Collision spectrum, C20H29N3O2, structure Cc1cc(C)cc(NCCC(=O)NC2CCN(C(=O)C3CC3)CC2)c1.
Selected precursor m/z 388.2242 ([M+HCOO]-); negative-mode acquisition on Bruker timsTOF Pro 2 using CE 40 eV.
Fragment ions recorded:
84.0453 ... 36 (C4H6NO-)
92.0501 ... 2 (C6H6N-)
112.0765 ... 43 (C6H10NO-)
209.1294 ... 100 (C11H17N2O2-)
342.2154 ... 5 (C20H28N3O2-)
